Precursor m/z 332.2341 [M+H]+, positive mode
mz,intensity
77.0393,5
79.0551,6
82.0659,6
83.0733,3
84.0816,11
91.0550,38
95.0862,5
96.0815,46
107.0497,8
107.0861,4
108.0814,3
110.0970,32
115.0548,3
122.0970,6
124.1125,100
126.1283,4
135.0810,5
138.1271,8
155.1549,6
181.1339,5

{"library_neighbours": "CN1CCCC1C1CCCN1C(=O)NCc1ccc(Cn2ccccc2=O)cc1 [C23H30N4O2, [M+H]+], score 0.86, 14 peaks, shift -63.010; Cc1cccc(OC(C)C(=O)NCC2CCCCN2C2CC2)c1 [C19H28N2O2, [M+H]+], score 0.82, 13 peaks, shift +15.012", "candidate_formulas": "C19H29N3O2 (+2.6 ppm), C14H29F4N3O (+6.5 ppm), C14H27F2N7 (-8.4 ppm), C24H29N (-9.6 ppm); 14 CHNOPSFCl formulas within 10 ppm", "formula": "C19H29N3O2", "fragments": "124.1125 C8H14N+; 110.0970 C7H12N+; 96.0815 C6H10N+; 91.0550 C7H7+; 84.0816 C5H10N+", "diagnostic_ions": "91.0550 = benzyl/tropylium; 77.0393 = phenyl", "groups": "tertiary amine; urea; benzene ring; pyrrolidine", "smiles": "CCOc1ccccc1CNC(=O)N1CCCC1C1CCCN1C", "instrument": "Bruker timsTOF Pro 2", "collision_energy": "60 eV", "ccs": "180.1"}
